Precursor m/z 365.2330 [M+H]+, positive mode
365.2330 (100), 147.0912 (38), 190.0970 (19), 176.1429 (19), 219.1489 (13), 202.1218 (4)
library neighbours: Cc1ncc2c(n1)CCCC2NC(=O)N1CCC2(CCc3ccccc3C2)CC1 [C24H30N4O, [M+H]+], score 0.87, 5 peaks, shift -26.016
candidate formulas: C12H26F2N10O (-0.5 ppm), C22H28N4O (-1.6 ppm), C14H30ClFN8 (-2.4 ppm), C9H27F3N10O2 (-3.7 ppm); 16 CHNOPSFCl formulas within 5 ppm
formula: C22H28N4O
smiles: Cc1ccc(CC2CCCN2C(=O)NC2CCCc3nc(C)ncc32)cc1
instrument: Orbitrap ID-X
collision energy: NCE 20
